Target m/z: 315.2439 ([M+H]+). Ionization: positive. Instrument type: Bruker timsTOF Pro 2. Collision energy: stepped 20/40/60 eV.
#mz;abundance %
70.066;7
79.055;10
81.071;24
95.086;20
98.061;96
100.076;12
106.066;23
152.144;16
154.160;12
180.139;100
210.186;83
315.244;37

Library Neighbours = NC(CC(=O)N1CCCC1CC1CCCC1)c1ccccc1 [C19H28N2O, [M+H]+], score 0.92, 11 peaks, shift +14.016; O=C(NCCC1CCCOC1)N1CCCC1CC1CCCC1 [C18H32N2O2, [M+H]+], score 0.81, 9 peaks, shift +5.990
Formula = C20H30N2O
Precursor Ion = C20H31N2O+
Fragments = 210.186 C13H24NO+; 180.139 C11H18NO+; 98.061 C5H8NO+
Name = 3-amino-1-[2-(cyclopentylmethyl)pyrrolidin-1-yl]-2-methyl-3-phenylpropan-1-one
Smiles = CC(C(=O)N1CCCC1CC1CCCC1)C(N)c1ccccc1
